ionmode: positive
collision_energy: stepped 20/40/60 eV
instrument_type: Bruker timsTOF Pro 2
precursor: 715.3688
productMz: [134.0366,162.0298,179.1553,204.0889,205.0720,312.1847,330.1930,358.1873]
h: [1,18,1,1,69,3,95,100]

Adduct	[2M+H]+
Formula	C18H23N5O3
Precursor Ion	C36H47N10O6+
Fragments	358.1873 C18H24N5O3+; 330.1930 C17H24N5O2+; 312.1847 C17H22N5O+; 205.0720 C9H9N4O2+; 162.0298 C7H4N3O2+
Rdbe	10
Name	3-(cyclohexylmethyl)-4-{2-oxo-1H,2H,3H-imidazo[4,5-b]pyridine-5-carbonyl}piperazin-2-one
Smiles	O=C1NCCN(C(=O)c2ccc3[nH]c(=O)[nH]c3n2)C1CC1CCCCC1
